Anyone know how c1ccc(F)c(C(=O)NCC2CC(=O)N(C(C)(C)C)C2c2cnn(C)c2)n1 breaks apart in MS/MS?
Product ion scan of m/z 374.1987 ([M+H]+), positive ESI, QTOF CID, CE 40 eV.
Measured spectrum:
LOW (≤ 5 %): [95.061 [C5H7N2+]; 96.045 [C5H6NO+]; 160.088]
MID (5–30 %): [96.025 [C5H3FN+]; 121.077; 124.020 [C6H3FNO+]; 135.092 [C8H11N2+]; 141.046 [C6H6FN2O+]; 149.071 [C8H9N2O+]; 150.103; 153.047 [C7H6FN2O+]; 166.098 [C8H12N3O+]; 222.161 [C12H20N3O+]]
HIGH (> 30 %): [133.076 [C8H9N2+]; 161.072; 178.098 [C9H12N3O+]]
Ion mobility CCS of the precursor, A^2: 185.7
